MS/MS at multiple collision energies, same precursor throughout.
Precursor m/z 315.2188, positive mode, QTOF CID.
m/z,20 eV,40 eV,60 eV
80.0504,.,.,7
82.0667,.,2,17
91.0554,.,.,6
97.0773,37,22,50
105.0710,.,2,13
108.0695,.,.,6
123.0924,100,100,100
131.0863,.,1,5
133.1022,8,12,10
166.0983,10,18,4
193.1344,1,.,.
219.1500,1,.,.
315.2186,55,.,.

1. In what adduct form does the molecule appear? [M+H]+
2. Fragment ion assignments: 166.0983 C8H12N3O+; 133.1022 C10H13+; 123.0924 C7H11N2+; 105.0710 C8H9+; 97.0773 C5H9N2+
3. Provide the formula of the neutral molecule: C18H26N4O
4. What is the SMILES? Cc1ccc(C)c(C(C)NC(=O)NC(C)c2cn(C)nc2C)c1
